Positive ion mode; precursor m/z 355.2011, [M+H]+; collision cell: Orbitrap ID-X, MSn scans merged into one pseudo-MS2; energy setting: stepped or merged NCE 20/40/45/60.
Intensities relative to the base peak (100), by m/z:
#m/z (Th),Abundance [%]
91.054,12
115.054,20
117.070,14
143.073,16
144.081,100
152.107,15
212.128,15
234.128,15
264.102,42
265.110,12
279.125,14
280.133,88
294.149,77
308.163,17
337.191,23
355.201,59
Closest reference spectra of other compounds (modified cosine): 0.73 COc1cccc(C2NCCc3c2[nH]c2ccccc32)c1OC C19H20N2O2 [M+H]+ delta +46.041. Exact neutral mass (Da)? 354.1943. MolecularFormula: C21H26N2O3. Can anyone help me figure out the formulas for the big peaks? 337.191 C21H25N2O2+; 294.149 C19H20NO2+; 280.133 C18H18NO2+; 264.102 C17H14NO2+; 144.081 C10H10N+. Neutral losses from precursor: H2O (water) to 337.191. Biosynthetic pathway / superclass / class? Alkaloids; Tryptophan alkaloids; Aspidosperma-Iboga hybrid type (Vinca alkaloids). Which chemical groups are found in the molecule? ester; alcohol; methoxy; tertiary amine; benzene ring; indole; piperidine. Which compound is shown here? vincamine. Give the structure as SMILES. CCC12CCCN3CCc4c(n(c5ccccc45)C(O)(C(=O)OC)C1)C32. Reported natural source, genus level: Vinca.
